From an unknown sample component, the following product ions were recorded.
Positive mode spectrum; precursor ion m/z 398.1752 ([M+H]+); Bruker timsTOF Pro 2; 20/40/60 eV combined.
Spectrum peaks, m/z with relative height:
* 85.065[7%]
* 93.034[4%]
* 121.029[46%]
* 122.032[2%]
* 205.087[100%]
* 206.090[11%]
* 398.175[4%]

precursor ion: C18H28N3O5S+
formula: C18H27N3O5S
smiles: CN(C)S(=O)(=O)N1CCN(C(=O)c2ccc(OCC3CCCO3)cc2)CC1
